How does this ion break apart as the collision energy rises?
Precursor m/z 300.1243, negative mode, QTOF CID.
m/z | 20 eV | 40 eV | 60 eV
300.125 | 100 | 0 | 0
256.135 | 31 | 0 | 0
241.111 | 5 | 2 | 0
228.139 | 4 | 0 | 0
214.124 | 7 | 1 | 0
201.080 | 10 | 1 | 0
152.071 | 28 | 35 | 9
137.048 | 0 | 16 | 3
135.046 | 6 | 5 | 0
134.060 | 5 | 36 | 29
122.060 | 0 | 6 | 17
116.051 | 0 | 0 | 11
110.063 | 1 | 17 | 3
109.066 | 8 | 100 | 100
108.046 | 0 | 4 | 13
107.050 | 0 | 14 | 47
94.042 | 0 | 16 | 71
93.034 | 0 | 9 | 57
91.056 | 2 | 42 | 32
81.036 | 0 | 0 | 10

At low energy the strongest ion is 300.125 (C17H18NO4-), but at high energy 109.066 (C7H9O-) outgrows it.
By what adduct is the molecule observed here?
[M-H]-
Top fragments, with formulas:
256.135 C16H18NO2-; 152.071 C8H10NO2-; 137.048 C7H7NO2-; 134.060 C8H8NO-; 122.060 C7H8NO-; 116.051 C8H6N-; 110.063 C6H8NO-; 109.066 C7H9O-
What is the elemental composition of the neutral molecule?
C17H19NO4
What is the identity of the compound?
4-(2-{[2-(propan-2-yl)furan-3-yl]formamido}ethyl)benzoic acid
Tentative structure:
OC(=O)c1ccc(CCNC(=O)c2ccoc2C(C)C)cc1
